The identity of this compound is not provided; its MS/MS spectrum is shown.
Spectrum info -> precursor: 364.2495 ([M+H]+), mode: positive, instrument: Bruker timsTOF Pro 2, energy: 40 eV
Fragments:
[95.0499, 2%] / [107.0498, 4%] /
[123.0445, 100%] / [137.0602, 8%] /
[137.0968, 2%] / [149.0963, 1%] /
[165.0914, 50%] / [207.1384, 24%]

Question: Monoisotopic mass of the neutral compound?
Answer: 363.2410
Question: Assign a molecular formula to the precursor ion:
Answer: C21H34NO4+
Question: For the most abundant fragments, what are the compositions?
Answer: 207.1384 C13H19O2+; 165.0914 C10H13O2+; 137.0602 C8H9O2+; 123.0445 C7H7O2+; 107.0498 C7H7O+
Question: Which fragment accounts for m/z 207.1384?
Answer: C13H19O2+
Question: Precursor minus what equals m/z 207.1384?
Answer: C8H15NO2
Question: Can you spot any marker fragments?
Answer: 107.0498 = hydroxybenzyl
Question: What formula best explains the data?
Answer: C21H33NO4
Question: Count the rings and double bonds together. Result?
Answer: 6
Question: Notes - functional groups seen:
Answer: tertiary amine; benzene ring; morpholine
Question: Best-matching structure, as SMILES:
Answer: O(CCC)c1ccc(CN2CCOC3(CCOCC3)C2)c(OCCC)c1
